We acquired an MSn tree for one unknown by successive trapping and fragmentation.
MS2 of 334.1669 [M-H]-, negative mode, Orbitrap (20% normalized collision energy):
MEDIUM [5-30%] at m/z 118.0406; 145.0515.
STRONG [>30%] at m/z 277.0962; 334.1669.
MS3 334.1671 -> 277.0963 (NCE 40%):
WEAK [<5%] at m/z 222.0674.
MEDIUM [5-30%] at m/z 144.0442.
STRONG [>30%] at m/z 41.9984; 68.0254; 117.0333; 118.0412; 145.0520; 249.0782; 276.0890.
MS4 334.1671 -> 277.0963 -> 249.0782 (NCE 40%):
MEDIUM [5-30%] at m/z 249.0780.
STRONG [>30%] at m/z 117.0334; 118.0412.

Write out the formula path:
C19H20N5O- -(C4H9)-> C15H11N5O- -(CH2N)-> C14H9N4O-
- Molecular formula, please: C19H21N5O
- Structure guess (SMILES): CC(C)(C)C(NC(=O)c1ccnc(-n2cncn2)c1)c1ccccc1
